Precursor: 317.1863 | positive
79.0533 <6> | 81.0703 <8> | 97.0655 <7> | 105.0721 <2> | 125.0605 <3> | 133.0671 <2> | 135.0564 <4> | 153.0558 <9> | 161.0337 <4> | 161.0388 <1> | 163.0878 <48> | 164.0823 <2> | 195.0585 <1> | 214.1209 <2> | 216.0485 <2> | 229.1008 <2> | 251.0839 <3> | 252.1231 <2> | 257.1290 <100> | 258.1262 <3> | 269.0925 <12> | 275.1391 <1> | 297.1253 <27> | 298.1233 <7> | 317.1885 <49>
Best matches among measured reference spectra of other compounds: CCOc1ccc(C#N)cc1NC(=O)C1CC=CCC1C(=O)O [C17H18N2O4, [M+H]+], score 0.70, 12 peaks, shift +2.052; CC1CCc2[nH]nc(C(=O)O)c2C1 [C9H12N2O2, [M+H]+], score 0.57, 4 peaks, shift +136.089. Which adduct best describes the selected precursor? [M+H]+. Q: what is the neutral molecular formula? C18H24N2O3. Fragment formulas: 257.1290 C15H17N2O2+; 135.0564 C7H7N2O+; 81.0703 C6H9+; 79.0533 C6H7+. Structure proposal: Cc1noc(C)c1CC(=O)NCc1cccc(COC(C)C)c1. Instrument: Bruker timsTOF Pro 2. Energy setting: 20 eV. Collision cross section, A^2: 178.0.
